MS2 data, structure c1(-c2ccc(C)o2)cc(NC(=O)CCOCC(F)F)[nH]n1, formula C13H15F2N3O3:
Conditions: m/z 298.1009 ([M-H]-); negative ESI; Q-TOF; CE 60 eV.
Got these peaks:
DOMINANT [> 30 %]: 120.0561 [C6H6N3-],146.0360 [C7H4N3O-]
INTERMEDIATE [5–30 %]: 104.0347,105.0341,131.0500,132.0563 [C7H6N3-],134.0715 [C7H8N3-],160.0519 [C8H6N3O-],162.0668 [C8H8N3O-],188.0420,188.0463 [C9H6N3O2-]
MINOR [≤ 5 %]: 92.0483,94.0407 [C4H4N3-],106.0296,108.0463,146.0741,174.0652,174.0694,188.0505
CCS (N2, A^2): 193.5
